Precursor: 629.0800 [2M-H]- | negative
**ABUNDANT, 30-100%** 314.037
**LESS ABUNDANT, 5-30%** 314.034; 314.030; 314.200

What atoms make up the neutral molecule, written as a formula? C14H15Cl2NO3
Peak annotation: 314.034 C14H14Cl2NO3-
Instrument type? Bruker timsTOF Pro 2
CE: 20 eV
CCS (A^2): 246.1
